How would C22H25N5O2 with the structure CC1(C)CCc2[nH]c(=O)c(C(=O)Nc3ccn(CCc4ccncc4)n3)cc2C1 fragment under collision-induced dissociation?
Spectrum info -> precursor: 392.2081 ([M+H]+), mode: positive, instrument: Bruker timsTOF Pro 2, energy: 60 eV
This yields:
strong (>30%): 106.0656 [C7H8N+] 204.1023 [C12H14NO2+]
medium (5-30%): 120.0451 [C7H6NO+]
weak (<5%): 77.0393 [C6H5+] 79.0546 131.0858 148.0398 [C8H6NO2+] 176.1071 [C11H14NO+] 269.1404 [C15H17N4O+]
Ion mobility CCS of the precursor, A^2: 196.2
